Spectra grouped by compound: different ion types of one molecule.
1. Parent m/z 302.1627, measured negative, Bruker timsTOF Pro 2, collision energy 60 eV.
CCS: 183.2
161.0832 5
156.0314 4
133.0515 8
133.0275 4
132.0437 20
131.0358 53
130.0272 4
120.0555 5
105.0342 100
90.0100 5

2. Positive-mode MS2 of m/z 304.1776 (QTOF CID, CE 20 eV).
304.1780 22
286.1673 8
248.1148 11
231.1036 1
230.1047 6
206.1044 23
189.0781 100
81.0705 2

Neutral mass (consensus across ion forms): 303.1700 from 302.1627 as [M-H]-, 303.1703 from 304.1776 as [M+H]+
Which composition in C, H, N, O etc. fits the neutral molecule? C15H21N5O2
What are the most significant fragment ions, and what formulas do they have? from the [M+H]+ precursor, 286.1673 C15H20N5O+; 248.1148 C11H14N5O2+; 230.1047 C11H12N5O+; 206.1044 C9H12N5O+; 189.0781 C9H9N4O+
Structure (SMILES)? CCn1cc(-c2n[nH]cc2C(=O)NC2COC(C)(C)C2)cn1
